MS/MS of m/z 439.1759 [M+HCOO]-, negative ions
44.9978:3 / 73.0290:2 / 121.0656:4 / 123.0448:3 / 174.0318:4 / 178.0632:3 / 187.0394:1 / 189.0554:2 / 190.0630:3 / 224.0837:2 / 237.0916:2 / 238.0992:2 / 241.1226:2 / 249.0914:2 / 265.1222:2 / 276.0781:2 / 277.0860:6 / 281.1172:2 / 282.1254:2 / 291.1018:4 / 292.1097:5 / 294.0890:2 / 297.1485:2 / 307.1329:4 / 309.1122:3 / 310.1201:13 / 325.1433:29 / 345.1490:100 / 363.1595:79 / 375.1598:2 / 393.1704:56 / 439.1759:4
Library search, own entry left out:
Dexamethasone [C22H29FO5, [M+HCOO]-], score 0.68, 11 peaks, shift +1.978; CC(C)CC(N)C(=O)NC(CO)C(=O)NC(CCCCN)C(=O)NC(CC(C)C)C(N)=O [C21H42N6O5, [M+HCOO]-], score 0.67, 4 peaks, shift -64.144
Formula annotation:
C21H27FO6
Precursor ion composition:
C22H28FO8-
Which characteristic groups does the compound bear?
ketone; alcohol; steroid-type tetracycle
Propose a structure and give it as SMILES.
CC12C=CC(=O)C=C1CCC1C3CC(O)C(O)(C(=O)CO)C3(C)CC(O)C12F
Chemical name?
triamcinolone
Instrument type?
Orbitrap ID-X
Collision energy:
merged NCE 15/20/60
